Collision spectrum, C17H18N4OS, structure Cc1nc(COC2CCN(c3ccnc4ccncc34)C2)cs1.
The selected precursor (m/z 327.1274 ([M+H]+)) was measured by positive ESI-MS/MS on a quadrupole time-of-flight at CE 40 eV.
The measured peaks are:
[70.9955, 216]
[112.0220, 999]
[158.0717, 164]
[170.0703, 56]
[198.1037, 416]
[214.0981, 62]
[216.1135, 120]
[327.1288, 152]
